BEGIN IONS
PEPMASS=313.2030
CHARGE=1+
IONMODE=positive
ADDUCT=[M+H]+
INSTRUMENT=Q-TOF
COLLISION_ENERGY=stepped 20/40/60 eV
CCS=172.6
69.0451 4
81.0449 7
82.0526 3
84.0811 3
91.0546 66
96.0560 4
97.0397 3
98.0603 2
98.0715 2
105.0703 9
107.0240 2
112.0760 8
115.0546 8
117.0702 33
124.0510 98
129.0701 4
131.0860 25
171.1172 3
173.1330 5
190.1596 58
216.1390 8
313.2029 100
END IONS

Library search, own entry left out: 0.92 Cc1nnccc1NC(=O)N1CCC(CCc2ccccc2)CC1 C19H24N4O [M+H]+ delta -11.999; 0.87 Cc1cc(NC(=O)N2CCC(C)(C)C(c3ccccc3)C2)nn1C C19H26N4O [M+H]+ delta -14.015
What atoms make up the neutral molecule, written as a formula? C18H24N4O
Looking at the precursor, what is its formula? C18H25N4O+
Determine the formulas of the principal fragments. 190.1596 C13H20N+, 124.0510 C5H6N3O+, 91.0546 C7H7+
Which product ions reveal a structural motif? 91.0546 = benzyl/tropylium
Substructure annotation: urea; benzene ring; piperidine; pyrazole
Suggested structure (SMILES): Cn1cc(NC(=O)N2CCCCC2CCc2ccccc2)cn1
